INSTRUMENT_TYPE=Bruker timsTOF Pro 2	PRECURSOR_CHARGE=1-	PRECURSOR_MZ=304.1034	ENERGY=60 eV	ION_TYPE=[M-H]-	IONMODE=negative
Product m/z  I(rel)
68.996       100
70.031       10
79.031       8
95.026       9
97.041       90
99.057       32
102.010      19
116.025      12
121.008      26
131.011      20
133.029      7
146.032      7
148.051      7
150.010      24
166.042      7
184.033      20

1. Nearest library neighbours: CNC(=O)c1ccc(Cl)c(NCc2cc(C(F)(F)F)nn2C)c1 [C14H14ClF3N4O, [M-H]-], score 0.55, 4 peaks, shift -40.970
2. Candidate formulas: C11H14F3N5O2 (+2.4 ppm), C9H19F3N3O3P (-3.1 ppm), C11H23ClF2NO2P (-5.3 ppm); 34 CHNOPSFCl formulas within 10 ppm
3. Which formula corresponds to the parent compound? C11H14F3N5O2
4. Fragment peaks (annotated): 99.057 C4H7N2O-; 97.041 C4H5N2O-; 68.996 CF3-
5. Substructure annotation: lactam, urea, piperazine, pyrazole, trifluoromethyl
6. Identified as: 3-oxo-N-[2,2,2-trifluoro-1-(1-methyl-1H-pyrazol-4-yl)ethyl]piperazine-1-carboxamide
7. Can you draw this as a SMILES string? Cn1cc(C(NC(=O)N2CCNC(=O)C2)C(F)(F)F)cn1
